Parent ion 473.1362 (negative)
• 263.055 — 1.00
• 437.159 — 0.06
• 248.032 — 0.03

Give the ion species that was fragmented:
[M+Cl]-
If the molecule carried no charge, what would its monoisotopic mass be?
438.1679
Which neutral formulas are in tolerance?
C19H35O5PS2 (+1.0 ppm), C14H30F3N4O4PS (-2.2 ppm), C21H34Cl2FO2P (+2.4 ppm), C25H26O7 (-2.4 ppm); 108 CHNOPSFCl formulas within 5 ppm
Assigned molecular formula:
C25H26O7
Formula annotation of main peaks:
437.159 C25H25O7-; 263.055 C13H11O6-
What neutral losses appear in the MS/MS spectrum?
ClH (hydrogen chloride) to 437.159
Class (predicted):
Fatty acid esters
NP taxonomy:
Shikimates and Phenylpropanoids / Lignans
Proper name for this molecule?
2-O-methylbutyrolactone I
Candidate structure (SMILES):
COC(=O)C1(Cc2ccc(O)c(CC=C(C)C)c2)OC(=O)C(OC)=C1c1ccc(O)cc1
Where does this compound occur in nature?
Aspergillus flavipes
Which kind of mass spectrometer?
Orbitrap ID-X
Which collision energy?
20% (normalized)
